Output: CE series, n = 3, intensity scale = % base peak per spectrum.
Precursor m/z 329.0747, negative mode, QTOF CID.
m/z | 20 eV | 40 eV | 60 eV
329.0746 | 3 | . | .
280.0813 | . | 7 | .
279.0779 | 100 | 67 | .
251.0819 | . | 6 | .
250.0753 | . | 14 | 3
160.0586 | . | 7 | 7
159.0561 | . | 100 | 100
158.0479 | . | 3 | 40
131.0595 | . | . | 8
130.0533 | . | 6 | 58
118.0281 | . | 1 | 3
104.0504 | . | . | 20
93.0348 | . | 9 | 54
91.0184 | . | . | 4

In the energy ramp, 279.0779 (C16H11N2O3-) starts as the base peak and 159.0561 (C9H7N2O-) ends as it.
Q: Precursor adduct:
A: [M-H]-
Q: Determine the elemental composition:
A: C17H12F2N2O3
Q: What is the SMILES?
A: c1cccc(OC(F)F)c1C(=O)Nc1ccc(-c2cnco2)cc1
